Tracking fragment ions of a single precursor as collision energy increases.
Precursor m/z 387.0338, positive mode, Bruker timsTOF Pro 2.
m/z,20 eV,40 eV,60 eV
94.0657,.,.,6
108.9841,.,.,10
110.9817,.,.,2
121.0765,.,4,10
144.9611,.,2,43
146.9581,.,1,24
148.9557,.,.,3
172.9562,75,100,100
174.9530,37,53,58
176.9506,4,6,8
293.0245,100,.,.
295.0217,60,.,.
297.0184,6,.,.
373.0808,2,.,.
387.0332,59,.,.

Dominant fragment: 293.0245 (C14H11Cl2N2O+) at low energy, 172.9562 (C7H3Cl2O+) at high energy.
ADDUCT	[M+H]+
FRAGMENTS	293.0245 C14H11Cl2N2O+, 172.9562 C7H3Cl2O+, 144.9611 C6H3Cl2+, 121.0765 C7H9N2+, 108.9841 C6H2Cl+
FORMULA	C16H16Cl2N2O3S
SMILES	O=S(=O)(CC)Nc1ccc(NC(=O)c2c(Cl)cccc2Cl)cc1C
